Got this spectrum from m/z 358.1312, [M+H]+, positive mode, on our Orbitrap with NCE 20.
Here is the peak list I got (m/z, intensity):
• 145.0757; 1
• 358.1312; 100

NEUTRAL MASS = 357.1244
FORMULA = C19H20ClN3O2
SMILES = O=C(COc1ccc(Cl)cc1)N1CCC2CN(c3ccccn3)CC21
